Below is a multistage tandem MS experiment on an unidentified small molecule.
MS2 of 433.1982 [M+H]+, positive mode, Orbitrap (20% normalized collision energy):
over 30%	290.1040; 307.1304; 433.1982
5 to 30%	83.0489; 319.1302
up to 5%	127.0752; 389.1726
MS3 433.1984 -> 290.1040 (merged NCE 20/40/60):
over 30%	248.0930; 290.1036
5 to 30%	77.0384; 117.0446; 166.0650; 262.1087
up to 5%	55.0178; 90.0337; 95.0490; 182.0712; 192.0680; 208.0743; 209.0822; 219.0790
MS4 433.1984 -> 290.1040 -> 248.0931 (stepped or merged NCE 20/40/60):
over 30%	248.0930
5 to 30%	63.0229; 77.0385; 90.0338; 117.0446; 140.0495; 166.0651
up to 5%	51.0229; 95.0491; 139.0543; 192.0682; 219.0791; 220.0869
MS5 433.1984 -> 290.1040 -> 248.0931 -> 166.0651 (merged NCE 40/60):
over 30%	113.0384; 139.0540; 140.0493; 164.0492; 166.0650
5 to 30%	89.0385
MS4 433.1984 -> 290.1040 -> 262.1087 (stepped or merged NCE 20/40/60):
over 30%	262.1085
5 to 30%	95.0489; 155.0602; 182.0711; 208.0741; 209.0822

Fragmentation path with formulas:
C23H25N6O3+ -(C7H13NO2)-> C16H12N5O+ -(C2H2O)-> C14H10N5+
C23H25N6O3+ -(C7H13NO2)-> C16H12N5O+ -(CO)-> C15H12N5+
Molecular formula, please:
C23H24N6O3
Deduced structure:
O=C(CCc1nnc2c3cc(-c4ccccc4)nn3ccn12)N1CCC2(CC1)OCCO2
